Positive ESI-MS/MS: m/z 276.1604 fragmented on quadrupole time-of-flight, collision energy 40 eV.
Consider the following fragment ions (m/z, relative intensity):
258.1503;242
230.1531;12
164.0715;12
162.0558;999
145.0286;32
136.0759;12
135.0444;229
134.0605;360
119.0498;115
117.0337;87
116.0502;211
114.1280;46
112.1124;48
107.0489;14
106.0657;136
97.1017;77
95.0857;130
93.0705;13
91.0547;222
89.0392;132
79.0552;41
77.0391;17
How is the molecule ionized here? [M+H]+
Neutral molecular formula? C16H21NO3
What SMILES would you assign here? O=C(Cc1cccc(C(=O)O)c1)NCC1CCCCC1
